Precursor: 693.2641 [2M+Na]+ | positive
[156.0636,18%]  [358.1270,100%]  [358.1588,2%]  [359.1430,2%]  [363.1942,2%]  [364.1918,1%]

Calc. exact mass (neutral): 335.1369
Candidate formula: C17H21NO6
What's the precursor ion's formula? C34H42N2NaO12+
Top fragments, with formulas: 358.1270 C17H21NNaO6+; 156.0636 C5H11NNaO3+
Anyone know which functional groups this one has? carboxylic acid; amide; methoxy; benzene ring
Annotated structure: COCCN(CC(=O)O)C(=O)C1CC1c1ccc2c(c1)OCCO2
Instrument: Bruker timsTOF Pro 2
Which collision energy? stepped 20/40/60 eV
Collision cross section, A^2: 293.3
